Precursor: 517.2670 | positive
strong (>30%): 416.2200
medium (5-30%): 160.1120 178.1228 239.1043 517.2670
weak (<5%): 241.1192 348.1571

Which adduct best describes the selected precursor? [M+H]+. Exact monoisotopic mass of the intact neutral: 516.2600. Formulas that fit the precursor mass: C29H35F3N2O3 (-0.5 ppm), C20H38F2N4O9 (-1.9 ppm), C27H35ClF2N6 (+3.4 ppm), C15H36N10O10 (-3.6 ppm), C28H40ClF3O3 (-4.0 ppm); 117 CHNOPSFCl formulas within 5 ppm. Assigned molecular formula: C29H35F3N2O3. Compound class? Trifluoromethylbenzenes. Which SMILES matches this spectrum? CCc1cc(C(C)=NOCc2ccc(C3CCCCC3)c(C(F)(F)F)c2)ccc1CN1CC(C(=O)O)C1. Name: Siponimod. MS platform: Orbitrap ID-X. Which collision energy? 20% (normalized).
